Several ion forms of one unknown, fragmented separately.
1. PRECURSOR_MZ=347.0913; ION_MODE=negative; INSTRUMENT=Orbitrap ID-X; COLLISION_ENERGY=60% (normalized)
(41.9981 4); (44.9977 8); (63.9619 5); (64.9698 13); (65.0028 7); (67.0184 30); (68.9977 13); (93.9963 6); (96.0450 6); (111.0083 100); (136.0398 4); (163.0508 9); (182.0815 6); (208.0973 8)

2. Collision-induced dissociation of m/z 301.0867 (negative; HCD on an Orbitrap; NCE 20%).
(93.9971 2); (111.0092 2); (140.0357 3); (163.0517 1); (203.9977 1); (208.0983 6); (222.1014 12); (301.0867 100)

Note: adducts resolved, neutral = 302.0931 from 347.0913 as [M+HCOO]-; 302.0940 from 301.0867 as [M-H]-.
1. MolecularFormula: C12H18N2O5S
2. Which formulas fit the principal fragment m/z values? from the [M+HCOO]- precursor, 208.0973 C11H14NO3-, 68.9977 C3HO2-, 67.0184 C4H3O-, 65.0028 C4HO-, 64.9698 HO2S-
3. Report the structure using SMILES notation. CCC1COCCN1C(=O)c1coc(S(=O)(=O)NC)c1
